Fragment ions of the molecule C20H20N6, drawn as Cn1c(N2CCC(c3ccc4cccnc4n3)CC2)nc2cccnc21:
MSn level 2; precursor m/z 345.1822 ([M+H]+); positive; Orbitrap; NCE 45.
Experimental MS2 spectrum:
++, 5-30%: 70.0648,71.0599,98.0959,106.0646,108.0564,112.0752,121.0644,122.0596,136.0754,148.0752,171.0912,177.1021,178.1095
+++, 30-100%: 97.0757,139.0863,197.1071,345.1821
